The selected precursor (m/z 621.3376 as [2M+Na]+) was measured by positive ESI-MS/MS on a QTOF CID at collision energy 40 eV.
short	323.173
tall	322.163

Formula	C16H21N5O
Fragments	322.163 C16H21N5NaO+
